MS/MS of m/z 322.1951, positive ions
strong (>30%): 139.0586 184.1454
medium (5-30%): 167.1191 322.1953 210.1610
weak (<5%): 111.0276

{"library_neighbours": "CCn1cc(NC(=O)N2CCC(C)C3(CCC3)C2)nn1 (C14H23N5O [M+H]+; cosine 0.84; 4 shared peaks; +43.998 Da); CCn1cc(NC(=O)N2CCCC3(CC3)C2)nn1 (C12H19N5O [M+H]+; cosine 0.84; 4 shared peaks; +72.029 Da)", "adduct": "[M+H]+", "candidate_formulas": "C17H27N3OS (+1.1 ppm), C12H22F3N7 (-3.3 ppm), C16H32ClNOS (-4.6 ppm), C9H23F4N7O (-6.8 ppm); 18 CHNOPSFCl formulas within 10 ppm", "formula": "C17H27N3OS", "fragments": "210.1610 C11H20N3O+, 184.1454 C9H18N3O+, 167.1191 C9H15N2O+, 139.0586 C8H11S+", "groups": "tertiary amine; urea; pyrrolidine; thiophene", "smiles": "C1(N2CCCC2)CCN(C(=O)NC(C)c2cc(C)sc2C)C1", "instrument": "Bruker timsTOF Pro 2", "collision_energy": "20 eV", "ccs": "171.3"}
